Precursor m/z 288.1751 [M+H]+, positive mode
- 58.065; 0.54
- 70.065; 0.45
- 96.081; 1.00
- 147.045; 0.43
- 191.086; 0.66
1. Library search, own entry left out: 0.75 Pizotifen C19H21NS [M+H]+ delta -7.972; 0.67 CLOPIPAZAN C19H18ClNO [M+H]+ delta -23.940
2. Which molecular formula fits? C21H21N
3. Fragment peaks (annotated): 191.086 C15H11+, 96.081 C6H10N+, 70.065 C4H8N+, 58.065 C3H8N+
4. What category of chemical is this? Benzenoids > Dibenzocycloheptenes
5. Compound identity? Cyproheptadine
6. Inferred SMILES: CN1CCC(=C2c3ccccc3C=Cc3ccccc32)CC1
7. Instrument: Orbitrap ID-X
8. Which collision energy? NCE 45%
